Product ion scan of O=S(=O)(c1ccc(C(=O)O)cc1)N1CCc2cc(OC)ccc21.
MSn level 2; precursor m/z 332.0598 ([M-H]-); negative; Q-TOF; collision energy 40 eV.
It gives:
76.032;38
120.022;17
133.053;7
139.994;100
148.076;4
Collision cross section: 179.0
